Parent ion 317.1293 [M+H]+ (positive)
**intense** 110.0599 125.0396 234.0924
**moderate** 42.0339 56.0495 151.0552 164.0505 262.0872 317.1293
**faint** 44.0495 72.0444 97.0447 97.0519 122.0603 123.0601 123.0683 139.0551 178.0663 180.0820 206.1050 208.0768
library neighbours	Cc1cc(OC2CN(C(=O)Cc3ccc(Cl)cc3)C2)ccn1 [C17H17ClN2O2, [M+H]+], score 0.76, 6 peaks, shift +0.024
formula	C17H17FN2O3
precursor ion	C17H18FN2O3+
fragments	164.0505 C9H7FNO+; 125.0396 C7H6FO+; 110.0599 C6H8NO+; 56.0495 C3H6N+; 42.0339 C2H4N+
rdbe	10
groups	amide; benzene ring; pyridine; aryl fluoride
name	2-(4-fluorophenoxy)-1-{3-[(2-methylpyridin-4-yl)oxy]azetidin-1-yl}ethan-1-one
smiles	N1(C(=O)COc2ccc(F)cc2)CC(Oc2ccnc(C)c2)C1
instrument	Orbitrap ID-X
collision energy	NCE 30
